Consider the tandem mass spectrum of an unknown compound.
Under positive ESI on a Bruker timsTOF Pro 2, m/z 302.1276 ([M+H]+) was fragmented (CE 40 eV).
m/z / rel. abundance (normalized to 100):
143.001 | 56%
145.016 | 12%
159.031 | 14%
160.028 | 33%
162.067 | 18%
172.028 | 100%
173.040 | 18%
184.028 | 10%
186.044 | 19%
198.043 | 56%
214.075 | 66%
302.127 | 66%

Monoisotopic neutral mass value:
301.1193
Which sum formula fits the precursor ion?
C13H21ClN3O3+
MS2 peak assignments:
214.075 C9H13ClN3O+; 198.043 C8H9ClN3O+; 172.028 C6H7ClN3O+
Fragment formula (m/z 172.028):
C6H7ClN3O+
Determine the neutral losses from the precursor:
C4H8O2 (C4H8O2) to 214.075
Top-ranked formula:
C13H20ClN3O3
Index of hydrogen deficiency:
5
Present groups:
methoxy; aniline nitrogen; morpholine; pyrimidine; aryl chloride
Structure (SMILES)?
COCC1CN(c2nc(OC)ncc2Cl)CC(C)(C)O1
What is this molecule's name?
4-(5-chloro-2-methoxypyrimidin-4-yl)-6-(methoxymethyl)-2,2-dimethylmorpholine
